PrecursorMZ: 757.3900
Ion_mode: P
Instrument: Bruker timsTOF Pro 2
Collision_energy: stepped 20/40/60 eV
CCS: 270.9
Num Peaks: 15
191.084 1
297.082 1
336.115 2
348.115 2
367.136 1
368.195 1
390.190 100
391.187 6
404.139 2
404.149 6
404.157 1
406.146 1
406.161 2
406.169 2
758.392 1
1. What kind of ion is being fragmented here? [2M+Na]+
2. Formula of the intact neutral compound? C20H25N5O2
3. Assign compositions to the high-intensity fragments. 390.190 C20H25N5NaO2+
4. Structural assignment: CC(CCc1ccc(O)cc1)NC(=O)Nc1cnc2c(cnn2C(C)C)c1
